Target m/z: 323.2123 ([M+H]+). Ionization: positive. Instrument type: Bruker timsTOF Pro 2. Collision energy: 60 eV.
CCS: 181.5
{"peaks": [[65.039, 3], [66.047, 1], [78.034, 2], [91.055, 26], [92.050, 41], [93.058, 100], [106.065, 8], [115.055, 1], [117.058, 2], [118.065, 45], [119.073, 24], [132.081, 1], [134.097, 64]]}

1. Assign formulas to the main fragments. 134.097 C9H12N+, 118.065 C8H8N+, 93.058 C6H7N+
2. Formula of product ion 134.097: C9H12N+
3. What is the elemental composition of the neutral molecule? C21H26N2O
4. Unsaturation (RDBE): 10
5. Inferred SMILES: CCCC(C(=O)NCC1(c2ccccc2)CCC1)c1ccccn1
